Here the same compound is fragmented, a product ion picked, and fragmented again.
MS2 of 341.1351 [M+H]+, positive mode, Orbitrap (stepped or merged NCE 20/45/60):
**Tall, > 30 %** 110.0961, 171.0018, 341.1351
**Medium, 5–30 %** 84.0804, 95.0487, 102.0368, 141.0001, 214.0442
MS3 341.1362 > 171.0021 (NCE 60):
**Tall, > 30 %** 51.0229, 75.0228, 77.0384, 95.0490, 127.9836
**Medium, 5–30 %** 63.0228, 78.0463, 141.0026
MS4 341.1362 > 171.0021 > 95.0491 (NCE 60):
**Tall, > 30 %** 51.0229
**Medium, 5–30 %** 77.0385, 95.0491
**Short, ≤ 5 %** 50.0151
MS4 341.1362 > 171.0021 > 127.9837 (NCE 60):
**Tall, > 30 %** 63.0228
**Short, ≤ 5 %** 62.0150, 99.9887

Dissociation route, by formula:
C16H25N2O2S2+ -(C7H22O2S)-> C9H3N2S+
FORMULA	C16H24N2O2S2
SMILES	O=S(=O)(c1ccccc1)N1CCCSCC1CN1CCCC1
NAME	4-(Phenylsulfonyl)-3-(pyrrolidin-1-ylmethyl)-1,4-thiazepane
